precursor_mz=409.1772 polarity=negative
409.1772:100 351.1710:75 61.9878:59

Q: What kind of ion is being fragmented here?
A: [M-H]-
Q: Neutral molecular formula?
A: C23H26N2O5
Q: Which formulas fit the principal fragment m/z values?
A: 351.1710 C21H23N2O3-
Q: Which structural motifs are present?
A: amide, lactam, benzene ring
Q: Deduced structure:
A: CC(C)c1ccc(OCC(=O)NCC2CC(=O)N(c3ccc4c(c3)OCO4)C2)cc1
Q: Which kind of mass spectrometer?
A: Orbitrap ID-X
Q: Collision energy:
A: NCE 20%
